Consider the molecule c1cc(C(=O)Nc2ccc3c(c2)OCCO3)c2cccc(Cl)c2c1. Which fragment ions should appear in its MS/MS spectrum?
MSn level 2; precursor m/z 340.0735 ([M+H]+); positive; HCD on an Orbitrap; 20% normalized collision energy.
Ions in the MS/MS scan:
Abundant (over 30%): 340.073 | Less abundant (5 to 30%): 189.010; 150.055 | Low abundance (up to 5%): 178.050
